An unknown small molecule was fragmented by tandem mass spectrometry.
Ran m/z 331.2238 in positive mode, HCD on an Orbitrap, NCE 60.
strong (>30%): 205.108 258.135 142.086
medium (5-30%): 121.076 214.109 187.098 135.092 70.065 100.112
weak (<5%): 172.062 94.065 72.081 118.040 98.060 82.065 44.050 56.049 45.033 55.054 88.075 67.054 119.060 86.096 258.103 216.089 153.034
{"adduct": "[M+H]+", "neutral_mass": "330.2168", "precursor_ion": "C17H27N6O+", "fragments": "258.135 C13H16N5O+; 214.109 C11H12N5+; 187.098 C10H11N4+", "neutral_losses": "C4H11N (diethylamine) to 258.135", "diagnostic_ions": "70.065 = pyrrolinium (proline/pyrrolidine immonium)", "formula": "C17H26N6O", "rdbe": "8", "groups": "amide, tertiary amine, aniline nitrogen, pyrrolidine, pyrazole, pyrimidine", "smiles": "CCN(CC)CCNC(=O)c1cc(N2CCCC2)n2nccc2n1", "name": "N-[2-(DIETHYLAMINO)ETHYL]-7-(PYRROLIDIN-1-YL)PYRAZOLO[1,5-A]PYRIMIDINE-5-CARBOXAMIDE"}
